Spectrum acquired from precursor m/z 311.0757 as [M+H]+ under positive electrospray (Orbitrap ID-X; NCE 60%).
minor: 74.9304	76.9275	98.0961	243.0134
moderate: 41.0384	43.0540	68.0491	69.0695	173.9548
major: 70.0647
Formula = C14H19BrN2O
Smiles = Brc1cnccc1OC1CCN(C2CCCC2)C1
